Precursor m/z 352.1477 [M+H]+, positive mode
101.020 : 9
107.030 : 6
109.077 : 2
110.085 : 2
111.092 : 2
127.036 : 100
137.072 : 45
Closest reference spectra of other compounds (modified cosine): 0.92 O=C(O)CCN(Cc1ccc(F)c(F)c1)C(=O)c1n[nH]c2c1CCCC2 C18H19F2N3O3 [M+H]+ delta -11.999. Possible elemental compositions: C17H19F2N3O3 (+2.8 ppm), C13H23F5NO2P (+5.0 ppm), C13H25ClF3NO4 (-5.7 ppm); 64 CHNOPSFCl formulas within 10 ppm. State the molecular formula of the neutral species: C17H19F2N3O3. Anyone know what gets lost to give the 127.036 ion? C10H15N3O3. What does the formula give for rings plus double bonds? 9. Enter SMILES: c1(C(=O)N(CCC(=O)O)Cc2ccc(F)c(F)c2)c(C)nn(C)c1C. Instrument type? Bruker timsTOF Pro 2. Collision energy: 60 eV. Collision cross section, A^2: 180.0.
